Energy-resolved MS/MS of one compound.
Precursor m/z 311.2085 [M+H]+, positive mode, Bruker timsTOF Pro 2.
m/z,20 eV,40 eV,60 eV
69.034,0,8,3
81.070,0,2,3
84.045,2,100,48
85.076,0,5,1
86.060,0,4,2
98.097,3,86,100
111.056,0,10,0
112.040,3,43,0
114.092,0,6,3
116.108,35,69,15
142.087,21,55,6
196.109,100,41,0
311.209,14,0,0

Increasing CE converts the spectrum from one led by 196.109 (C9H14N3O2+) to one led by 98.097 (C6H12N+).
Question: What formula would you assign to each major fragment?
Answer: 196.109 C9H14N3O2+; 142.087 C7H12NO2+; 116.108 C6H14NO+; 112.040 C5H6NO2+; 111.056 C5H7N2O+; 98.097 C6H12N+; 84.045 C4H6NO+
Question: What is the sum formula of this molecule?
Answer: C15H26N4O3
Question: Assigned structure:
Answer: CC1CN(C(=O)NCCCc2nc(C(C)C)no2)CC(C)O1
